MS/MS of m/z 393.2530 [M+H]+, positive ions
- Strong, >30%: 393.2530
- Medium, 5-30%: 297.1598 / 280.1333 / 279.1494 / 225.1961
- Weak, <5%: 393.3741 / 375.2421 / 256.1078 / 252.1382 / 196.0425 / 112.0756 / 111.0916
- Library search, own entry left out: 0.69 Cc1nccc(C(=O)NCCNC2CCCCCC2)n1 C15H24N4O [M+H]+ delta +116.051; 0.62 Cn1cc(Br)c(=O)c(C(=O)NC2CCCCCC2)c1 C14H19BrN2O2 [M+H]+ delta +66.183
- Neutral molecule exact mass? 392.2464
- Formulas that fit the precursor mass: C15H30F2N8O2 (-0.7 ppm), C20H32F4N2O (+1.6 ppm), C25H32N2O2 (-1.7 ppm), C19H38Cl2N4 (-4.2 ppm); 19 CHNOPSFCl formulas within 5 ppm
- Chemical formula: C25H32N2O2
- Molecular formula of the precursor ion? C25H33N2O2+
- What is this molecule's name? N-CYCLOHEPTYL-1-[2-(NAPHTHALEN-1-YL)ACETYL]PIPERIDINE-3-CARBOXAMIDE
- What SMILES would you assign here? O=C(NC1CCCCCC1)C1CCCN(C(=O)Cc2cccc3ccccc23)C1
- Which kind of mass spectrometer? Orbitrap ID-X
- Energy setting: NCE 20%
